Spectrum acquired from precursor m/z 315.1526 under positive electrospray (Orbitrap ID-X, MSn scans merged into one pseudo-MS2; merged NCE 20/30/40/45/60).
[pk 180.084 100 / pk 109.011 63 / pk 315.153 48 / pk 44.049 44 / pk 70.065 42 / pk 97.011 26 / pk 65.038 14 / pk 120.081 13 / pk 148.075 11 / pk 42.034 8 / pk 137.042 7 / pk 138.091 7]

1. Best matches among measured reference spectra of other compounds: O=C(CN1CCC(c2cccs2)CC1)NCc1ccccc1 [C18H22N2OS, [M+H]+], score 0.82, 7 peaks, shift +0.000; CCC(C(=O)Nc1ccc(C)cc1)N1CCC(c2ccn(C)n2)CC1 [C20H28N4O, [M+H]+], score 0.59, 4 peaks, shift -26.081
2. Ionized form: [M+H]+
3. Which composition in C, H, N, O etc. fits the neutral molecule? C18H22N2OS
4. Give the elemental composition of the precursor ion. C18H23N2OS+
5. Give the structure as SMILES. Cc1ccccc1NC(=O)CN1CCC(c2cccs2)CC1
